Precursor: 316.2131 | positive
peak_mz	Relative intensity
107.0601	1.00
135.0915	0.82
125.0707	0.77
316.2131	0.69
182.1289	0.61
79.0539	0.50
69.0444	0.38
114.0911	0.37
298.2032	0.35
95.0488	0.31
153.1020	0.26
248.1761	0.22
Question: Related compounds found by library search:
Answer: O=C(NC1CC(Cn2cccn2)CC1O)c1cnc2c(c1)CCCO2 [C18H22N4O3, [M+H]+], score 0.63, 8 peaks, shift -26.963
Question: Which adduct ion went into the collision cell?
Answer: [M+H]+
Question: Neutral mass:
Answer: 315.2059
Question: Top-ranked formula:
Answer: C17H25N5O
Question: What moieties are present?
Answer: alcohol, secondary amine, pyrazole
Question: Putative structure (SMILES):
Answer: c1cnn(CC2CC(O)C(NCc3cc(C4CCC4)[nH]n3)C2)c1
Question: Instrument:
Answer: Orbitrap ID-X
Question: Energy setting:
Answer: NCE 20/30/60 merged
